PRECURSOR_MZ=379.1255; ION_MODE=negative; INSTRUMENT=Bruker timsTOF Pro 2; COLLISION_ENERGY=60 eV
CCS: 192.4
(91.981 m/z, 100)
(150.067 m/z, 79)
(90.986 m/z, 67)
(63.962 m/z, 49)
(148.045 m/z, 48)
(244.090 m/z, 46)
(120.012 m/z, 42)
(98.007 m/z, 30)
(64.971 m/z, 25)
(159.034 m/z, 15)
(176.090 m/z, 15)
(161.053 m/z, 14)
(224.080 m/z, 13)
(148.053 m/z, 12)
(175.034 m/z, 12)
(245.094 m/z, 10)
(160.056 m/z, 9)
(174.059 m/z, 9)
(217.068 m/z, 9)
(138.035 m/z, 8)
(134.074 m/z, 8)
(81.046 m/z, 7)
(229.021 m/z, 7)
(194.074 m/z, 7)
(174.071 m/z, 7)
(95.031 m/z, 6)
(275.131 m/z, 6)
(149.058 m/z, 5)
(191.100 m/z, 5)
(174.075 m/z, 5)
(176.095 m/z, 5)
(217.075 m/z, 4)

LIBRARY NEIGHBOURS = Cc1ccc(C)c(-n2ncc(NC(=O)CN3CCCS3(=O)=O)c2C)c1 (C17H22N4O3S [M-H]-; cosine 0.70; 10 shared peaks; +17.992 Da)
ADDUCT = [M-H]-
FORMULA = C17H21FN4O3S
FRAGMENTS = 244.090 C13H11FN3O-, 150.067 C7H8N3O-, 91.981 CH2NO2S-, 90.986 C2H3O2S-, 63.962 O2S-
SMILES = CCCc1c(NC(=O)CN2CCCS2(=O)=O)cnn1-c1ccc(F)cc1
NAME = 2-(1,1-dioxo-1lambda6,2-thiazolidin-2-yl)-N-[1-(4-fluorophenyl)-5-propyl-1H-pyrazol-4-yl]acetamide
